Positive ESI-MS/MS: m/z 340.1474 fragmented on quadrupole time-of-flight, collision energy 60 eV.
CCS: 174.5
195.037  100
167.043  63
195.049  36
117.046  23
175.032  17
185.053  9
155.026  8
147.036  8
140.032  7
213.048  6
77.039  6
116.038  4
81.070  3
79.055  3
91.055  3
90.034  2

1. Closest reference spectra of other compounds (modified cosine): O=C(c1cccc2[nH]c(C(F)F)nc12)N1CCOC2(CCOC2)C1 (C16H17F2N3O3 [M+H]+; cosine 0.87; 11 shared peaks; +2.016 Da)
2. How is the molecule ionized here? [M+H]+
3. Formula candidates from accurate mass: C8H21ClF3N7O2 (+1.1 ppm), C16H19F2N3O3 (+2.0 ppm), C24H18FN (-6.5 ppm); 50 CHNOPSFCl formulas within 10 ppm
4. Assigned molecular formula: C16H19F2N3O3
5. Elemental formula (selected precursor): C16H20F2N3O3+
6. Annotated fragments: 195.037 C9H5F2N2O+; 167.043 C8H5F2N2+; 81.070 C6H9+
7. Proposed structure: O=C(NC1(CCO)CCOCC1)c1cccc2[nH]c(C(F)F)nc12
